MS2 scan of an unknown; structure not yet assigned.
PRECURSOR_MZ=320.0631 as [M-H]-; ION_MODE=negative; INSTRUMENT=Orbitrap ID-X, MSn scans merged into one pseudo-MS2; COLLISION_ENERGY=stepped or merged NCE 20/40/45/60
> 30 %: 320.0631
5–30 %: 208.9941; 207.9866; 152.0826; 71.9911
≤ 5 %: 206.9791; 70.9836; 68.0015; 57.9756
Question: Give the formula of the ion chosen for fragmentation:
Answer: C15H15ClN3OS-
Question: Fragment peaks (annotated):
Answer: 208.9941 C9H6ClN2S-, 68.0015 C2N2O-
Question: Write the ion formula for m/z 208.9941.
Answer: C9H6ClN2S-
Question: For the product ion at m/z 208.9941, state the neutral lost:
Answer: C6H9NO
Question: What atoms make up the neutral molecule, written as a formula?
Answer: C15H16ClN3OS
Question: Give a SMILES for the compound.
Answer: O=C(CN1CCCC1)Nc1nc(-c2ccc(Cl)cc2)cs1
